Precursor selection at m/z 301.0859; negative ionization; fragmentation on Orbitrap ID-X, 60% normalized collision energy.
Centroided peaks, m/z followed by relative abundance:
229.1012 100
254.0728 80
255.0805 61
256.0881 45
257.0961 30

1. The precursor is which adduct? [M-H]-
2. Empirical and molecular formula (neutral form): C20H14O3
3. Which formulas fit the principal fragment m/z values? 257.0961 C19H13O-; 256.0881 C19H12O-; 255.0805 C19H11O-; 254.0728 C19H10O-; 229.1012 C18H13-
4. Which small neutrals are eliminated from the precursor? CO2 (carbon dioxide) to 257.0961; CH2O2 (formic acid (or H2O + CO)) to 255.0805
5. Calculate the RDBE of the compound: 14
6. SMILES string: O=C(O)c1ccccc1C(=O)c1ccc2c3c(cccc13)CC2
